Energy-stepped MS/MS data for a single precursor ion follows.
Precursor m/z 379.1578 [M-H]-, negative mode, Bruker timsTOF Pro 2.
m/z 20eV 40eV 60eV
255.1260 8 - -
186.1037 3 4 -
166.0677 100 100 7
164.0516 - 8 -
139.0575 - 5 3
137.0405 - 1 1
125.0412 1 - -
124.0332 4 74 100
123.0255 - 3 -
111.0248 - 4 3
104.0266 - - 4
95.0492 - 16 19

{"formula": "C21H21FN4O2", "smiles": "Cc1cc(NC(=O)N2CCOc3ccc(F)cc3C2)nn1Cc1ccccc1"}
